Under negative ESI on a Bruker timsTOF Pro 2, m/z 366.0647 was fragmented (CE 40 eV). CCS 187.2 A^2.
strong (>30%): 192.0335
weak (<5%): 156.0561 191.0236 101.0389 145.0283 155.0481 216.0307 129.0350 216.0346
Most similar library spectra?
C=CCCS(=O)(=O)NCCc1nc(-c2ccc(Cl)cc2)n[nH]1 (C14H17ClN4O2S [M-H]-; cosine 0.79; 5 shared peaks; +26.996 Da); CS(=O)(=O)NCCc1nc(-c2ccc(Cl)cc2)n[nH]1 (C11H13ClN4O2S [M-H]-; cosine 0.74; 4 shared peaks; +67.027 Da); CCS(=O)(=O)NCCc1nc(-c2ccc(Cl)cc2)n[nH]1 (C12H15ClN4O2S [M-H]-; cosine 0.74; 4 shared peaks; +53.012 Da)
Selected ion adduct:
[M-H]-
Formula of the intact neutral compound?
C19H14ClN3O3
Structural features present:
lactone; amide; benzene ring; pyrazole; aryl chloride
Please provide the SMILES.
O=C1OC(C(=O)Nc2ccc(Cl)cc2-n2cccn2)Cc2ccccc21
